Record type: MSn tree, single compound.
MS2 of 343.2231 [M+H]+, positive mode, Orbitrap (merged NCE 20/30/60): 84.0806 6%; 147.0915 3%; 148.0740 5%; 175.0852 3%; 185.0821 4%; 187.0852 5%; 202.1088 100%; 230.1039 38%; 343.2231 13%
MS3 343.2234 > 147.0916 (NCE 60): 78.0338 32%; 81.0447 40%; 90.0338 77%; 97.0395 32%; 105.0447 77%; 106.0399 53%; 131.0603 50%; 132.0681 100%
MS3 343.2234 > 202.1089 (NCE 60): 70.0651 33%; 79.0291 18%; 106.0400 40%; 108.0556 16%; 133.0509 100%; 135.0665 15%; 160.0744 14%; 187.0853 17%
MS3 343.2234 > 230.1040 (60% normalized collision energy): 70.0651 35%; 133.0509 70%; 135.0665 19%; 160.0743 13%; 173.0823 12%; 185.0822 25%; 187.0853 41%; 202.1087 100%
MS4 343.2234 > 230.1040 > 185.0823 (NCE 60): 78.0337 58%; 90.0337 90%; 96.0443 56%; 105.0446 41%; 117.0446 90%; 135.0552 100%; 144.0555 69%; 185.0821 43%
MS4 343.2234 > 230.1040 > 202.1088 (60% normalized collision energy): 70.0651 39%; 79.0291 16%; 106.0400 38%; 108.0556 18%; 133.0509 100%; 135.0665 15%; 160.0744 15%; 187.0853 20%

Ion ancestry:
C18H27N6O+ -(C9H16N4O)-> C9H11N2+
C18H27N6O+ -(C8H15NO)-> C10H12N5+
C18H27N6O+ -(C7H15N)-> C11H12N5O+ -(CH3NO)-> C10H9N4+
C18H27N6O+ -(C7H15N)-> C11H12N5O+ -(CO)-> C10H12N5+
Elemental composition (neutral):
C18H26N6O
Assigned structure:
Cn1cnc2c(N3CCCC3C(=O)NCC3CCCCC3)ncnc21
